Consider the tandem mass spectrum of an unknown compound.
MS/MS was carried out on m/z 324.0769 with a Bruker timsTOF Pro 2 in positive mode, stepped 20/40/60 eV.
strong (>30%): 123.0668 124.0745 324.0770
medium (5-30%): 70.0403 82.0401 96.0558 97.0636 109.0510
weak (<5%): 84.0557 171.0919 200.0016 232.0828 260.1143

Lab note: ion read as [M+H]+, so M = 324.0769 - 1.0073 = 323.0696 Da.
Formula: C12H13N5O4S, +2.5 ppm, RDBE 9 (one of 77 candidates at 10 ppm).
Here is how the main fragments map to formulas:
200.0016 C7H6NO4S+, loss of C5H8N4
123.0668 C5H7N4+, loss of C7H7NO4S
109.0510 C4H5N4+, loss of C8H9NO4S
96.0558 C4H6N3+, loss of C8H8N2O4S
84.0557 C3H6N3+, loss of C9H8N2O4S
82.0401 C3H4N3+, loss of C9H10N2O4S
70.0403 C2H4N3+, loss of C10H10N2O4S
Portions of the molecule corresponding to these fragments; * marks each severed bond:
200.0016 *S(=O)(=O)c1c(C)cccc1[N+](=O)[O-]
123.0668 *N1CCCn2ncnc21
96.0558 *CCn1ncnc1*
84.0557 *Cn1ncnc1*
Output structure Cc1cccc([N+](=O)[O-])c1S(=O)(=O)N1CCCn2ncnc21, formula C12H13N5O4S.
